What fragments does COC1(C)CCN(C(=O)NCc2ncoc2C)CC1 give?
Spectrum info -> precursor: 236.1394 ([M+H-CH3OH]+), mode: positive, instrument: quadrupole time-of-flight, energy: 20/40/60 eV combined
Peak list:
67.043 2
67.057 2
79.056 7
81.070 9
82.066 56
95.050 5
96.045 100
98.097 31
113.074 8
124.076 13
139.051 29
141.103 22
236.141 3
